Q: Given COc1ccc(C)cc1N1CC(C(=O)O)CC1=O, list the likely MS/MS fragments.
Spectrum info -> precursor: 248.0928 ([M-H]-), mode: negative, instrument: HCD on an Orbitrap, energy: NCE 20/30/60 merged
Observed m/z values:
{"mz": [99.0085, 121.0531, 148.0402, 204.1024, 218.0816, 248.0920],
 "RelativeIntensity": [96, 25, 12, 100, 9, 65],
 "ion": ["C4H3O3-", "C7H7NO-", "C8H6NO2-", "C12H14NO2-", "C12H12NO3-", "C13H14NO4-"]}
